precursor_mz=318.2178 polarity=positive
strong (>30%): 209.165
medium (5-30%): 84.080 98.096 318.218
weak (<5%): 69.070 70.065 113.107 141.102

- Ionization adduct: [M+H]+
- Formula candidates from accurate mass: C18H27N3O2 (+0.6 ppm), C8H25F2N9O2 (+1.9 ppm), C15H28FN3O3 (-3.0 ppm), C13H27F4N3O (+4.7 ppm); 7 CHNOPSFCl formulas within 5 ppm
- Deduce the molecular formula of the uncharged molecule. C18H27N3O2
- Which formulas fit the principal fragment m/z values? 209.165 C12H21N2O+; 113.107 C6H13N2+; 98.096 C6H12N+; 84.080 C5H10N+; 69.070 C5H9+
- What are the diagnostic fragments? 84.080 = tetrahydropyridinium (piperidine type)
- Inferred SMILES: c1cnc(OCC2CCN(C3CCCCNC3=O)CC2)c(C)c1
- Structure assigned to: 3-(4-{[(3-methylpyridin-2-yl)oxy]methyl}piperidin-1-yl)azepan-2-one
- MS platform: Orbitrap ID-X
- CE: NCE 15/20/60 merged
